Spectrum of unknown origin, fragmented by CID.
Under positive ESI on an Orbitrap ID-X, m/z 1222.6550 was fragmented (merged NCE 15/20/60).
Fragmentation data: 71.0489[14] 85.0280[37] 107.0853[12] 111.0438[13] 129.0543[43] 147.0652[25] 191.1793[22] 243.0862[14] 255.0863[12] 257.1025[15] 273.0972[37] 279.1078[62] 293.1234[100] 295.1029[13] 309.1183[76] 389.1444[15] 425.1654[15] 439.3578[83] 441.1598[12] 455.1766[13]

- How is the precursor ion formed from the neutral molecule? [M+NH4]+
- What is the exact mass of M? 1204.6241
- Formula, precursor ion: C59H100NO25+
- Determine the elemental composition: C59H96O25
- Predicted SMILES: CC1OC(OC2C(CO)OC(OC(=O)C34CCC(C)(C)CC3C3=CCC5C6(C)CCC(OC7OCC(O)C(O)C7OC7OC(CO)C(O)C(O)C7OC7OC(C)C(O)C(O)C7O)C(C)(C)C6CCC5(C)C3(C)CC4)C(O)C2O)C(O)C(O)C1O
